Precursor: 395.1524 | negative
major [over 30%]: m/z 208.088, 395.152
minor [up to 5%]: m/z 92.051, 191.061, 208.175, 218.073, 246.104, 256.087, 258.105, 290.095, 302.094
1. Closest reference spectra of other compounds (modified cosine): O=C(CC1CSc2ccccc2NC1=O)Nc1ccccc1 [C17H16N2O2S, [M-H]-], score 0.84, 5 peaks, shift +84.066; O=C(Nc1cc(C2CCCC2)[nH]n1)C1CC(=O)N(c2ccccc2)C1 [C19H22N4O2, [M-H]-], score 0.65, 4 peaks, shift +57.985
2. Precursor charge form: [M-H]-
3. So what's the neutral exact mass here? 396.1586
4. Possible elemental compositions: C19H23F3N4S (+0.3 ppm), C16H24F4N4OS (-2.6 ppm), C24H20N4O2 (+2.7 ppm), C20H26ClFN2O3 (-4.9 ppm), C21H21F5N2 (-7.1 ppm); 124 CHNOPSFCl formulas within 10 ppm
5. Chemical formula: C24H20N4O2
6. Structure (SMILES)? O=C(Nc1ccccc1-c1nc2ccccc2[nH]1)C1CC(=O)N(c2ccccc2)C1
7. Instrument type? Bruker timsTOF Pro 2
8. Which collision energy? stepped 20/40/60 eV
9. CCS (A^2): 198.0
